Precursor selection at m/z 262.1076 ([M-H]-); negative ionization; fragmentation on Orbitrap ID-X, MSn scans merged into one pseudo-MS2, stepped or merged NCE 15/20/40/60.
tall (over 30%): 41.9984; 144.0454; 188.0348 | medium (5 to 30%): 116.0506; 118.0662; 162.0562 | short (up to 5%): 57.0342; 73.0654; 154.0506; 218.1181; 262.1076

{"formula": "C14H17NO4", "precursor_ion": "C14H16NO4-", "diagnostic_ions": "41.9984 = cyanate", "groups": "carboxylic acid; carbamate; benzene ring", "smiles": "CC(C)(C)OC(=O)N1CCc2cccc(C(=O)O)c21"}
